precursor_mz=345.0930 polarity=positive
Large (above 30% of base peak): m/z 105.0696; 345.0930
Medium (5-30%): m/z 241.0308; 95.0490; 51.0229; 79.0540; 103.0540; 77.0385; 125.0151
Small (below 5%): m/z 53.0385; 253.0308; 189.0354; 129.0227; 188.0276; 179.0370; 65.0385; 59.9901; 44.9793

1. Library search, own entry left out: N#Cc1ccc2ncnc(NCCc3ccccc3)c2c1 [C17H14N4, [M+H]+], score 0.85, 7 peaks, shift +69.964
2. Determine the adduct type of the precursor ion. [M+H]+
3. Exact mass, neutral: 344.0862
4. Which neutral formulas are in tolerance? C17H17ClN4S (-1.5 ppm), C14H20N2O4S2 (-2.1 ppm), C17H14ClFN4O (+5.0 ppm); 51 CHNOPSFCl formulas within 5 ppm
5. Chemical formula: C17H17ClN4S
6. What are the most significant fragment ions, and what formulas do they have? 241.0308 C9H10ClN4S+; 105.0696 C8H9+; 103.0540 C8H7+; 79.0540 C6H7+; 77.0385 C6H5+
7. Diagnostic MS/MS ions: 125.0151 = chlorobenzyl; 77.0385 = phenyl
8. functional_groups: thioether; benzene ring; aryl chloride
9. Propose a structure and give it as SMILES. Cc1ccccc1CSc1nnc(Cc2ccc(Cl)cc2)n1N
10. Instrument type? Orbitrap ID-X, MSn scans merged into one pseudo-MS2
11. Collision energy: NCE 20/30/40/60 merged
